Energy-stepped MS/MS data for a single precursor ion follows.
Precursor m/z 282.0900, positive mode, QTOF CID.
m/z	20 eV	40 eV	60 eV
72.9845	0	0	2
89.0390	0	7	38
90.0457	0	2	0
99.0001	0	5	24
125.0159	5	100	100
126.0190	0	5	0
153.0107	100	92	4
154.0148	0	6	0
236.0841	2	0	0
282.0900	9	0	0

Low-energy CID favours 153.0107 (C8H6ClO+), whereas high-energy CID favours 125.0159 (C7H6Cl+).
- What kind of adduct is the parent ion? [M+H]+
- Peak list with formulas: 153.0107 C8H6ClO+, 125.0159 C7H6Cl+, 89.0390 C7H5+
- Give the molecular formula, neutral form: C14H16ClNO3
- Molecular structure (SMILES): Cc1c(Cl)cccc1C(=O)NC(CC1CC1)C(=O)O
- Common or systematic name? 2-[(3-chloro-2-methylphenyl)formamido]-3-cyclopropylpropanoic acid
